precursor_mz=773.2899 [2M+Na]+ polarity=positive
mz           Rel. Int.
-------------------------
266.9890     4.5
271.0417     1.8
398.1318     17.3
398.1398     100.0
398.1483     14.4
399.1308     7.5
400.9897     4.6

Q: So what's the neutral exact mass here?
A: 375.1507
Q: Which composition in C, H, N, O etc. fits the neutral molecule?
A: C18H19F2N5O2
Q: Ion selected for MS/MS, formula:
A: C36H38F4N10NaO4+
Q: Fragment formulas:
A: 398.1398 C18H19F2N5NaO2+
Q: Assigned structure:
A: C1CCN(C(=O)C(=O)N2CCN(c3ncnc4c(F)c(F)ccc34)CC2)C1
Q: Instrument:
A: Bruker timsTOF Pro 2
Q: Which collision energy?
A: 60 eV
Q: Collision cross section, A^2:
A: 250.9
